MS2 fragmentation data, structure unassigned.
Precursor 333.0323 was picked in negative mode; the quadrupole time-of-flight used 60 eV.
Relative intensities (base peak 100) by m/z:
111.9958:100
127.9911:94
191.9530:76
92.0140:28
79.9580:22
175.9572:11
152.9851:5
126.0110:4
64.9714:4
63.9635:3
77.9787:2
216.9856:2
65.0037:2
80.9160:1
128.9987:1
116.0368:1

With [M-H]- as the ion type, we get M = 333.0323 + 1.0073 = 334.0396.
Of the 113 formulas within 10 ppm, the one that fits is C12H15ClN2O5S (+1.7 ppm, RDBE 6).
Major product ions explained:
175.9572 C5H3ClNO2S-, loss of C7H11NO3
111.9958 C5H3ClN-, loss of C7H11NO5S
79.9580 O3S-, loss of C12H14ClN2O2
64.9714 HO2S-, loss of C12H13ClN2O3
Substructures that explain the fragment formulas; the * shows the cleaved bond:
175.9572 *S(=O)(=O)c1cncc(Cl)c1
111.9958 *c1cncc(Cl)c1
The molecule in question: 4-[(5-chloropyridin-3-yl)sulfonyl]-6,6-dimethylmorpholine-3-carboxylic acid (C12H15ClN2O5S), SMILES CC1(C)CN(S(=O)(=O)c2cncc(Cl)c2)C(C(=O)O)CO1.
